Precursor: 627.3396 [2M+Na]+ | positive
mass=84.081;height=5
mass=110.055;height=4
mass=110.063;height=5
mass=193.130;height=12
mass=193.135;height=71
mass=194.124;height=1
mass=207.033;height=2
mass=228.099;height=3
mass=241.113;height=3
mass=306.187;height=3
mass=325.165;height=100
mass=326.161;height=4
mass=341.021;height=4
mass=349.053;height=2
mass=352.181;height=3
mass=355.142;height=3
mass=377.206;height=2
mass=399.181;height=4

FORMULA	C16H22N4O2
FRAGMENTS	325.165 C16H22N4NaO2+, 193.135 C11H17N2O+, 84.081 C5H10N+
SMILES	Cc1nc(CN2CCCCC2c2noc(C3CC3)n2)oc1C
INSTRUMENT	Bruker timsTOF Pro 2
COLLISION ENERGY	40 eV
CCS	240.1
